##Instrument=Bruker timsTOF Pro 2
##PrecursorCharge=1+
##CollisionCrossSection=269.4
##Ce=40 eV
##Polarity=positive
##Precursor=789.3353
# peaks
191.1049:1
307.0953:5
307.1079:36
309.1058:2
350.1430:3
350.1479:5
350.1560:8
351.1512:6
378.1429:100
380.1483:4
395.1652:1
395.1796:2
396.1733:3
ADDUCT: [2M+H]+
FORMULA: C21H22N4O4
FRAGMENTS: 378.1429 C21H20N3O4+, 350.1479 C20H20N3O3+, 307.1079 C18H15N2O3+
GROUPS: amide; benzene ring
SMILES: CC(=O)N1CCc2cc(C(=O)Nc3cccc(C(=O)N(C)CC(N)=O)c3)ccc21
